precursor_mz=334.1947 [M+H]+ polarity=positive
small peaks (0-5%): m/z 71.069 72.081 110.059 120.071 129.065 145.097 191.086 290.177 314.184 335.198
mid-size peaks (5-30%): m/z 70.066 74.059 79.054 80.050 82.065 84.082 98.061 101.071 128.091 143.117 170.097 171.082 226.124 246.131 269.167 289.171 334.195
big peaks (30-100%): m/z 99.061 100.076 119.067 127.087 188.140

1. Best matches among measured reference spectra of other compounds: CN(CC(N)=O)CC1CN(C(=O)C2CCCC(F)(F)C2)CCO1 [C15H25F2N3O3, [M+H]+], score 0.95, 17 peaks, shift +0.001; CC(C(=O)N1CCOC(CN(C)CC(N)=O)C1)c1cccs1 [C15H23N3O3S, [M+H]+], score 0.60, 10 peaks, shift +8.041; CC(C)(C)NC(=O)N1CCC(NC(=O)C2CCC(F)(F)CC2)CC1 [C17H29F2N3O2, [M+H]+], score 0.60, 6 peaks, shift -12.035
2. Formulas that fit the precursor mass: C18H27N3OS (-0.2 ppm), C17H29ClFNO2 (+1.0 ppm), C15H25F2N3O3 (+3.1 ppm), C13H22F3N7 (-4.4 ppm), C20H28ClNO (+4.4 ppm); 28 CHNOPSFCl formulas within 10 ppm
3. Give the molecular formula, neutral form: C15H25F2N3O3
4. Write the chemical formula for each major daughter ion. 127.087 C6H11N2O+, 100.076 C5H10NO+, 99.061 C6H8F+
5. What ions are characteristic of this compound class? 100.076 = methylene-morpholinium
6. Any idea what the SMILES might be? CN(CC(N)=O)CC1CN(C(=O)C2CCC(F)(F)CC2)CCO1
7. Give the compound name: 2-({[4-(4,4-difluorocyclohexanecarbonyl)morpholin-2-yl]methyl}(methyl)amino)acetamide
8. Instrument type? Bruker timsTOF Pro 2
9. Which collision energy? 40 eV
10. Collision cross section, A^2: 177.7
